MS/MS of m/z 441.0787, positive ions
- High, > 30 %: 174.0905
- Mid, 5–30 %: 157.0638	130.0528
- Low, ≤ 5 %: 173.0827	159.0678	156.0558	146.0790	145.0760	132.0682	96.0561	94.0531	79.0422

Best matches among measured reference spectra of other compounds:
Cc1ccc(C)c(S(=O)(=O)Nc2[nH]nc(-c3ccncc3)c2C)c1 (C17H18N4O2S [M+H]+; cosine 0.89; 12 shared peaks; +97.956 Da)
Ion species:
[M+H]+
Exact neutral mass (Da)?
440.0710
Which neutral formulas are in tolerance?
C12H10F6N10S (-0.1 ppm), C21H17ClN4O3S (+1.0 ppm), C16H20ClF6O3P (-6.5 ppm); 354 CHNOPSFCl formulas within 10 ppm
Best-fit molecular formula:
C21H17ClN4O3S
Structural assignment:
Cc1c(-c2ccncc2)n[nH]c1NS(=O)(=O)c1ccc(Oc2cccc(Cl)c2)cc1
Which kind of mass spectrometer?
Bruker timsTOF Pro 2
Which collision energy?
40 eV
CCS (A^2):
206.2
